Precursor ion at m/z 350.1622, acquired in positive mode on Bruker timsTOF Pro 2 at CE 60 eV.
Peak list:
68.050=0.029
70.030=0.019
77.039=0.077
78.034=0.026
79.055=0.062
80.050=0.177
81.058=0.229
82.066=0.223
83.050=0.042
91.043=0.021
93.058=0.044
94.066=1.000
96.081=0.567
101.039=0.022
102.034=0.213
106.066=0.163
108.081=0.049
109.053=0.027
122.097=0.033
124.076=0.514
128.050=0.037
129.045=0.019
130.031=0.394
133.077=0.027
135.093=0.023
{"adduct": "[M+H]+", "formula": "C19H19N5O2", "smiles": "c1(C#N)ccc(-c2nnc(CN3CCOCC3c3cccn3C)o2)cc1"}
